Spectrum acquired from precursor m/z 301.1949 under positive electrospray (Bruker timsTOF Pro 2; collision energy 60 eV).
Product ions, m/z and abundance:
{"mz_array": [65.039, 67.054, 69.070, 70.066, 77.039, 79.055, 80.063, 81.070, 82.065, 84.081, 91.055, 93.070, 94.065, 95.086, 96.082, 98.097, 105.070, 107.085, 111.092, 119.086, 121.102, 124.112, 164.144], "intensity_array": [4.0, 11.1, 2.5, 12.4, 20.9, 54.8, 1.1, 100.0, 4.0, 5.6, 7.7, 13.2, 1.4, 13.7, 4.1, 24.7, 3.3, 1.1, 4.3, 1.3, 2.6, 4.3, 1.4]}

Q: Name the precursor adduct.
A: [M+H]+
Q: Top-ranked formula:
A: C15H28N2O2S
Q: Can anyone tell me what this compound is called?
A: N-{1-[(2,6-dimethylcyclohex-2-en-1-yl)methyl]piperidin-4-yl}methanesulfonamide
Q: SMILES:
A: CC1=CCCC(C)C1CN1CCC(NS(C)(=O)=O)CC1
